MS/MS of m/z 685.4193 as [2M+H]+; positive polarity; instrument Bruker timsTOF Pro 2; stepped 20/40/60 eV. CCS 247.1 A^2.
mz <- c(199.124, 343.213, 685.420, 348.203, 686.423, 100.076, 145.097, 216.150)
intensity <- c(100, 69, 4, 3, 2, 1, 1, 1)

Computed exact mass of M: 342.2056. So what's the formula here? C19H26N4O2. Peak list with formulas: 343.213 C19H27N4O2+, 199.124 C13H15N2+. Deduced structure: COC1CNC(C(=O)NC(C)c2ccc(-n3nc(C)cc3C)cc2)C1. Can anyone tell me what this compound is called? (2R,4S)-N-{1-[4-(3,5-dimethyl-1H-pyrazol-1-yl)phenyl]ethyl}-4-methoxypyrrolidine-2-carboxamide.
